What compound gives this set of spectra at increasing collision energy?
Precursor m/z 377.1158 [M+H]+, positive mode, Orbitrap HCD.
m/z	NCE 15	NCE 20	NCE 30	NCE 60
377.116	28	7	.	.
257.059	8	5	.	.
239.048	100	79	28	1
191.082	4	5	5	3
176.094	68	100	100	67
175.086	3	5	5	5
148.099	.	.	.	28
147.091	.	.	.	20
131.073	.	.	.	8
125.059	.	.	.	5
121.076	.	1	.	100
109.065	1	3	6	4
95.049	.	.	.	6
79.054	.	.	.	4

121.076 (C7H9N2+) becomes the base peak at high energy, while 239.048 (C10H11N2O3S+) holds that role at low energy.
Q: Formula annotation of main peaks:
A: 239.048 C10H11N2O3S+; 176.094 C10H12N2O+; 148.099 C9H12N2+; 147.091 C9H11N2+; 121.076 C7H9N2+
Q: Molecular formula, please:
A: C18H20N2O5S
Q: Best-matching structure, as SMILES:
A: COc1ccc(OC)c(S(=O)(=O)Nc2cccc(N3CCCC3=O)c2)c1
